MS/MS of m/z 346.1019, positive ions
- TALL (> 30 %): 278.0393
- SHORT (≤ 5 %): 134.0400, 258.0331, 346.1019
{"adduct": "[M+H]+", "formula": "C17H16FN3O2S", "smiles": "N#Cc1ccc(F)c(CSc2nc(O)cc(=O)n2C2CCCC2)c1", "instrument": "Orbitrap ID-X", "collision_energy": "NCE 15%"}
